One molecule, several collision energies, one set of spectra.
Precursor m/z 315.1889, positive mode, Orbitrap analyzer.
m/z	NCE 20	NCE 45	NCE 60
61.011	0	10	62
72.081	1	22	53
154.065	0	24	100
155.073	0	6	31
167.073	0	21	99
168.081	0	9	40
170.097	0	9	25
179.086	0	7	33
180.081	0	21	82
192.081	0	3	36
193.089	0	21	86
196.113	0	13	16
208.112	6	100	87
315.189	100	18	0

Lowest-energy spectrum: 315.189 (C19H27N2S+) on top. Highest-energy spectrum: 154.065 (C11H8N+) on top.
Q: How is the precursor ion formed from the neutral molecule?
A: [M+H]+
Q: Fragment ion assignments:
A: 208.112 C15H14N+, 196.113 C14H14N+, 193.089 C14H11N+, 192.081 C14H10N+, 180.081 C13H10N+, 179.086 C14H11+, 170.097 C12H12N+, 168.081 C12H10N+
Q: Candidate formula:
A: C19H26N2S
Q: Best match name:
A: pergolide
Q: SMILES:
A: CCCN1CC(CSC)CC2c3cccc4[nH]cc(c34)CC21
